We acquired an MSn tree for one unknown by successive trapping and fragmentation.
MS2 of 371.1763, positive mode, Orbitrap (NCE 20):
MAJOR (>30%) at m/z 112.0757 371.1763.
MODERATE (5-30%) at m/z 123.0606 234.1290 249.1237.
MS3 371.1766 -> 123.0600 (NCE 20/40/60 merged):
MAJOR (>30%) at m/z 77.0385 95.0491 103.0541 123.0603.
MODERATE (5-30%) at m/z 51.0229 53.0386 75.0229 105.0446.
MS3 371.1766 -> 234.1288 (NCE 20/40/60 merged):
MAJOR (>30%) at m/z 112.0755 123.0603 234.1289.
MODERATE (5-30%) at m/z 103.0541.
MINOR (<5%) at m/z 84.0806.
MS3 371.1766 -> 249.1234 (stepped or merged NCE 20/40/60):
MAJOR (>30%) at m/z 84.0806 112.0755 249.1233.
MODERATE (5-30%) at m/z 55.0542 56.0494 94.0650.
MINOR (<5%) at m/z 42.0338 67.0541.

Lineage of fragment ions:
C21H24FN2O3+ -(C13H16N2O3)-> C8H8F+
C21H24FN2O3+ -(C7H7NO2)-> C14H17FNO+
C21H24FN2O3+ -(C8H7F)-> C13H17N2O3+
1. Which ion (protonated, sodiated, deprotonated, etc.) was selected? [M+H]+
2. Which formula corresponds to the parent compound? C21H23FN2O3
3. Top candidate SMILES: CC(c1ccccc1F)N1CCC(C(=O)Nc2ccc3c(c2)OCO3)CC1
